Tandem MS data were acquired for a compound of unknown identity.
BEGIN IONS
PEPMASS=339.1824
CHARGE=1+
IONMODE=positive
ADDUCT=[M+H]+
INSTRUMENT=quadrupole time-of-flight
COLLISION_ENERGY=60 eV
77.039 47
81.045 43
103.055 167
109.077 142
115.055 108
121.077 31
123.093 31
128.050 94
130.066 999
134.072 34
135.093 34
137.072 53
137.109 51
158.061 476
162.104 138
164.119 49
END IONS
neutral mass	338.1743
precursor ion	C19H23N4O2+
fragments	158.061 C10H8NO+, 130.066 C9H8N+, 109.077 C6H9N2+
diagnostic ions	77.039 = phenyl
formula	C19H22N4O2
rdbe	11
groups	phenol, secondary amine, benzene ring, pyridine, imidazole
smiles	CCn1ccnc1C1OCCC1NCc1cc2ccccc2nc1O
